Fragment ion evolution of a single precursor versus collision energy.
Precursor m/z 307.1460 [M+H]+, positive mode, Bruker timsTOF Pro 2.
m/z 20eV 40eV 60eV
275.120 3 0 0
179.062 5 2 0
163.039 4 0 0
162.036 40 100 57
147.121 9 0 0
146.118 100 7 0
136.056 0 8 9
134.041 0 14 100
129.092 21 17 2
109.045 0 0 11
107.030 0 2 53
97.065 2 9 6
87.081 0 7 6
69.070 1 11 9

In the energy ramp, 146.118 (C7H16NO2+) starts as the base peak and 134.041 (C8H5FN+) ends as it.
{"fragments": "162.036 C9H5FNO+, 146.118 C7H16NO2+, 134.041 C8H5FN+, 129.092 C7H13O2+, 109.045 C7H6F+, 69.070 C5H9+", "formula": "C16H19FN2O3", "smiles": "CCC(C)(CC(=O)OC)NC(=O)c1c[nH]c2cc(F)ccc12"}
